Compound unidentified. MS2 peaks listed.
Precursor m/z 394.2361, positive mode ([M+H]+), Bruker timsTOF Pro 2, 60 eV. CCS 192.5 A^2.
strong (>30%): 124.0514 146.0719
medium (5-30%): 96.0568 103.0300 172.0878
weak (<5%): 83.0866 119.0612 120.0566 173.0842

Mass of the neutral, [M+H]+ basis: 394.2361 - 1.0073 = 393.2288 Da
Mass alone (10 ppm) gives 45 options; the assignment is C21H27N7O, error +2.8 ppm, RDBE 12.
Subformula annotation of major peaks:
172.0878 C10H10N3+, loss of C11H18N4O
146.0719 C8H8N3+, loss of C13H20N4O
124.0514 C5H6N3O+, loss of C16H22N4
103.0300 C6H3N2+, loss of C15H25N5O
96.0568 C4H6N3+, loss of C17H22N4O
Verdict: Cc1cc(NC(=O)N2CCN(c3ccc(C#N)cn3)CC2)nn1C1CCCCC1 (formula C21H27N7O).
